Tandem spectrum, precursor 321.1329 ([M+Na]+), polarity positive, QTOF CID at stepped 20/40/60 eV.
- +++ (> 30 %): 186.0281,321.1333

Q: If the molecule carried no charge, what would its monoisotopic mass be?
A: 298.1430
Q: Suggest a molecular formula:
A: C16H18N4O2
Q: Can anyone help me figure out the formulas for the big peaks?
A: 186.0281 C7H5N3NaO2+
Q: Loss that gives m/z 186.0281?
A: C9H13N
Q: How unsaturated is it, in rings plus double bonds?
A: 10
Q: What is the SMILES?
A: CN(Cc1ccc(C)cc1)C(=O)Nc1cccc(C(N)=O)n1
